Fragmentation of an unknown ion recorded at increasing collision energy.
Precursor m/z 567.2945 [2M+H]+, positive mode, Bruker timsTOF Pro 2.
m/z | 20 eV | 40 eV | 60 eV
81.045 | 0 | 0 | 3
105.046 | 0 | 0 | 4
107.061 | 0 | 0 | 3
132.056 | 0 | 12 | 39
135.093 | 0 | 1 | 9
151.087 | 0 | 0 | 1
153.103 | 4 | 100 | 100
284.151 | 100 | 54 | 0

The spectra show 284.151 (C15H18N5O+) as the strongest signal at low energy, with 153.103 (C8H13N2O+) taking its place at high energy.
Question: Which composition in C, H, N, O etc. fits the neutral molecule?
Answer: C15H17N5O
Question: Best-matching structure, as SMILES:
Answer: N#Cc1ncccc1NCC1CCCOC1c1cn[nH]c1
